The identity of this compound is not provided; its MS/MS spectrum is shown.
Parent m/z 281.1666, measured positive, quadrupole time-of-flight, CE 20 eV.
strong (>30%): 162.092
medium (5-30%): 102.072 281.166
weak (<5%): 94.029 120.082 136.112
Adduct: [M+H]+
Formula: C15H21FN2O2
Smiles: O=C(c1cccn1C1CCCC1)N1CC(F)CC1CO
Name: [(2S,4S)-1-(1-cyclopentyl-1H-pyrrole-2-carbonyl)-4-fluoropyrrolidin-2-yl]methanol
